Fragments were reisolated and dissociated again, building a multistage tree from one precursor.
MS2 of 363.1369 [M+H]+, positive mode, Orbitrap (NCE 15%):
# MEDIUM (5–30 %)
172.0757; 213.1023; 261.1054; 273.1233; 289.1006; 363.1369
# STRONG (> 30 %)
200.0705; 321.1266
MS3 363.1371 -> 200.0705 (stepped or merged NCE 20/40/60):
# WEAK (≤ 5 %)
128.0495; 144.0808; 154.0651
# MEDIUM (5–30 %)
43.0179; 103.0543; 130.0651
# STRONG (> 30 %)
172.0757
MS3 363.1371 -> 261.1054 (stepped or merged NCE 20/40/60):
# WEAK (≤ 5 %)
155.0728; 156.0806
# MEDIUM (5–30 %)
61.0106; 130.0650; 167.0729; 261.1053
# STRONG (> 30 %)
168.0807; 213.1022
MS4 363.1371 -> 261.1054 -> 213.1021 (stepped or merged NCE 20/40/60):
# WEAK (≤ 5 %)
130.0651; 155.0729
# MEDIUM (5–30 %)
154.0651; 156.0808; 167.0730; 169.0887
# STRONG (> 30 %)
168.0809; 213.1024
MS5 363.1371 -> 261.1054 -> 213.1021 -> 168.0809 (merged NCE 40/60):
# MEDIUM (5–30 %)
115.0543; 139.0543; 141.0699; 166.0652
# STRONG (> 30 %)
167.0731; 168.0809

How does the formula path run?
C18H23N2O4S+ -(C6H13NO2S)-> C12H10NO2+
C18H23N2O4S+ -(C4H6O3)-> C14H17N2OS+ -(CH4S)-> C13H13N2O+ -(CH3NO)-> C12H10N+
Question: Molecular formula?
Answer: C18H22N2O4S
Question: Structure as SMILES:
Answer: O=C(OC)C(CCSC)NC(=O)Cn1cc(C(C)=O)c2ccccc21
